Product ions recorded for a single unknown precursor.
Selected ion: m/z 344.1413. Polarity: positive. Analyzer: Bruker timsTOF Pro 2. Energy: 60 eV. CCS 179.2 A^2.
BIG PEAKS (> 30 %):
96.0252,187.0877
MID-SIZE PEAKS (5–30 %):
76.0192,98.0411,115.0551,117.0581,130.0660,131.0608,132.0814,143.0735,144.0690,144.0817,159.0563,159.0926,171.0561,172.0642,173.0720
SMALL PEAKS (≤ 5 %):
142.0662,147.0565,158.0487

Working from [M+H]+: M = 344.1413 - 1.0073 = 343.1340 Da.
Of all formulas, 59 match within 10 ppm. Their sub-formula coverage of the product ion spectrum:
C11H18FN9OS +0.3 ppm, 100%
C15H19F2N3O4 -1.0 ppm, 100%
C18H18FN3O3 +2.3 ppm, 100%
C16H23FNO4P -2.5 ppm, 100%
Same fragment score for C18H18FN3O3 and C15H19F2N3O4; reported formula C18H18FN3O3 (error +2.3 ppm, RDBE 11).
The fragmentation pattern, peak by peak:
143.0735 C10H9N+, loss of C8H10FN2O3
131.0608 C8H7N2+, loss of C10H12FNO3
98.0411 C5H5FN+, loss of C13H14N2O3
96.0252 C5H3FN+, loss of C13H16N2O3
Which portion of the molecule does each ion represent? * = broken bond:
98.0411 *c1ncccc1F
96.0252 *c1ncccc1F
The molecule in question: 3-fluoro-N-[1-(2-methoxyacetyl)-1,2,3,4-tetrahydroquinolin-7-yl]pyridine-2-carboxamide (C18H18FN3O3), SMILES COCC(=O)N1CCCc2ccc(NC(=O)c3ncccc3F)cc21.
